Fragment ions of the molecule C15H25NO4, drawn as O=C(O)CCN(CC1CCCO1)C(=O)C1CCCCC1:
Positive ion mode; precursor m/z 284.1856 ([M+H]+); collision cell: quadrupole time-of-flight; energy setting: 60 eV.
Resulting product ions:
83.0856 / 100 C6H11+
70.0653 / 60 C4H8N+
114.0912 / 44 C6H12NO+
85.0649 / 38 C5H9O+
96.0806 / 27 C6H10N+
83.0493 / 14 C5H7O+
94.0664 / 13 C6H8N+
67.0542 / 12 C5H7+
84.0807 / 11 C5H10N+
84.0440 / 6 C4H6NO+
81.0573 / 6 C5H7N+
68.0490 / 6 C4H6N+
